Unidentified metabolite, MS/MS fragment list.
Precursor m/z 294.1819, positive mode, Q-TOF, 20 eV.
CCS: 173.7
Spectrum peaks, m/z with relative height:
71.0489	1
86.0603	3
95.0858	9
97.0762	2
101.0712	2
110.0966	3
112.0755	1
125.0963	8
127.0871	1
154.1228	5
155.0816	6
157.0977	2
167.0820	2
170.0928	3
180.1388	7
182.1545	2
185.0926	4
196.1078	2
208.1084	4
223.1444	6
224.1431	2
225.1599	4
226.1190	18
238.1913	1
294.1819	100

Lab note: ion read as [M+H]+, so M = 294.1819 - 1.0073 = 293.1746 Da.
13 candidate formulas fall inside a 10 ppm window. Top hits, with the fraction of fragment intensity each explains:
C8H23N9OS 0.0 ppm, 75%
C15H23N3O3 +2.3 ppm, 98%
C10H24ClN7O +5.2 ppm, 73%
C9H24N7O2P +5.8 ppm, 71%
C8H20FN9O2 +7.6 ppm, 65%
Peak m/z 182.1545 is consistent with C11H20NO+, a subformula of C15H23N3O3 but not of C8H23N9OS.
Note: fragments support C15H23N3O3 best. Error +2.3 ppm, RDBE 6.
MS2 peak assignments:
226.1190 C10H16N3O3+, loss of C5H8
208.1084 C10H14N3O2+, loss of C5H10O
180.1388 C11H18NO+, loss of C4H6N2O2
155.0816 C7H11N2O2+, loss of C8H13NO
154.1228 C9H16NO+, loss of C6H8N2O2
125.0963 C8H13O+, loss of C7H11N3O2
95.0858 C7H11+, loss of C8H13N3O3
These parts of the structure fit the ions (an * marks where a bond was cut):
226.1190 *OCCC(*)N1CC(OCc2nc(C)no2)C1
180.1388 *C1CN(C2CCOC3(CCC3)C2)C1
155.0816 *CC(C*)OCc1nc(C)no1
125.0963 *C1CCOC2(CCC2)C1
We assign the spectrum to 3-methyl-5-{[(1-{5-oxaspiro[3.5]nonan-8-yl}azetidin-3-yl)oxy]methyl}-1,2,4-oxadiazole, formula C15H23N3O3, SMILES Cc1noc(COC2CN(C3CCOC4(CCC4)C3)C2)n1.
